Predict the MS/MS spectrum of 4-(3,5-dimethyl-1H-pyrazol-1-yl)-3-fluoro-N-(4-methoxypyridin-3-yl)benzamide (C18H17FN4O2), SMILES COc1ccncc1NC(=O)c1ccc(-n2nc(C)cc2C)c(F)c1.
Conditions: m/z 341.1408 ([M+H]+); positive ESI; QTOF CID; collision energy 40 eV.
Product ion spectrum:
# Tall, 30-100%
217.0777 [C12H10FN2O+], 341.1415 [C18H18FN4O2+]
# Medium, 5-30%
125.0718, 126.0559, 151.0521 [C7H7N2O2+], 189.0821 [C11H10FN2+], 190.0904 [C11H11FN2+], 203.0982 [C12H12FN2+], 204.1062, 231.0936
# Short, 0-5%
111.0322, 148.0568, 150.0597, 162.0719, 176.0518, 205.1138, 246.0803 [C13H11FN2O2+], 297.1157 [C16H14FN4O+], 298.1217, 309.1150 [C17H14FN4O+]
Ion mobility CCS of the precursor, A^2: 192.0
